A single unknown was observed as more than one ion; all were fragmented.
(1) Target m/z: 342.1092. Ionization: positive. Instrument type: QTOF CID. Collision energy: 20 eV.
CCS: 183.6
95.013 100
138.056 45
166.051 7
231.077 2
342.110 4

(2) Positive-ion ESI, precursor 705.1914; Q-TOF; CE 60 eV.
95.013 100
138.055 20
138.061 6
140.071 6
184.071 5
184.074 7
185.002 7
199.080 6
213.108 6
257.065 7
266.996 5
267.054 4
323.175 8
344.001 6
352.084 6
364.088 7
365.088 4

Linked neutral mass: 341.1019 from 342.1092 as [M+H]+; 341.1011 from 705.1914 as [2M+Na]+
formula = C17H15N3O5
fragments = from the [M+H]+ precursor, 138.056 C7H8NO2+; 95.013 C5H3O2+
smiles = COC(=O)c1ccc(-c2noc(C(C)NC(=O)c3ccoc3)n2)cc1
name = methyl 4-(5-{1-[(furan-3-yl)formamido]ethyl}-1,2,4-oxadiazol-3-yl)benzoate
